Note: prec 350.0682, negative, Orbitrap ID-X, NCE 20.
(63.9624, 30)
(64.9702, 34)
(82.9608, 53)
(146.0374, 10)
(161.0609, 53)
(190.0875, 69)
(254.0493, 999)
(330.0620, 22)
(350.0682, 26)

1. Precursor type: [M-H]-
2. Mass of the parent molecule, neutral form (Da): 351.0752
3. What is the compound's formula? C14H16F3NO4S
4. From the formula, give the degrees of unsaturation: 6
5. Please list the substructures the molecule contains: methoxy; sulfonamide; benzene ring; furan; trifluoromethyl
6. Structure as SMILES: COC(CNS(=O)(=O)CCC(F)(F)F)c1cc2ccccc2o1
7. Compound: N-[2-(1-benzofuran-2-yl)-2-methoxyethyl]-3,3,3-trifluoropropane-1-sulfonamide
